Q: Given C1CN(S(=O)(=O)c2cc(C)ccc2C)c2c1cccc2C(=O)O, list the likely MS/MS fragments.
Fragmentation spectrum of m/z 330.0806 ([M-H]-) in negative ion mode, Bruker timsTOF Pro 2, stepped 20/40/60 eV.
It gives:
peak_mz	RA	Ion
105.0701	0.061	C8H9-
116.0502	0.251	C8H6N-
118.0658	0.271	C8H8N-
123.0269	0.071	C7H7S-
151.0221	0.208	C8H7OS-
168.0249	0.388	C8H8O2S-
169.0326	0.597	C8H9O2S-
185.0277	0.098
220.1124	0.272
222.1282	0.195
286.0906	1.000	C16H16NO2S-
330.0809	0.044	C17H16NO4S-
CCS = 191.5
